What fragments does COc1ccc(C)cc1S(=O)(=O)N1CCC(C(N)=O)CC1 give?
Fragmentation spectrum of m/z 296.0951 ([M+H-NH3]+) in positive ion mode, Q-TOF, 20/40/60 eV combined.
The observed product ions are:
strong (>30%): 91.0547 [C7H7+] 185.0271 [C8H9O3S+]
medium (5-30%): 65.0384 [C5H5+] 77.0390 [C6H5+] 82.0655 [C5H8N+] 93.0706 [C7H9+] 98.0610 [C5H8NO+] 126.0549 137.0617 214.0538 [C9H12NO3S+] 268.1008 [C13H18NO3S+] 296.0952 [C14H18NO4S+]
weak (<5%): 78.0475 [C6H6+] 84.0806 [C5H10N+] 105.0347 [C7H5O+] 109.0653 [C7H9O+]
